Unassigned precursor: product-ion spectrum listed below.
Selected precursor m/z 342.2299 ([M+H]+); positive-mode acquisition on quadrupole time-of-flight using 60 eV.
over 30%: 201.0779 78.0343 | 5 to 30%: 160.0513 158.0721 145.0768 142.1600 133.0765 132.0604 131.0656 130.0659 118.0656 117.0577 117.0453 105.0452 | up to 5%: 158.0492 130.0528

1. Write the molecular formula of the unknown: C19H27N5O
2. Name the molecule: 1-(2-cyclohexylethyl)-1-methyl-3-[3-methyl-1-(pyridin-2-yl)-1H-pyrazol-5-yl]urea
3. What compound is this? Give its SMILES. C1CCCCC1CCN(C)C(=O)Nc1cc(C)nn1-c1ccccn1
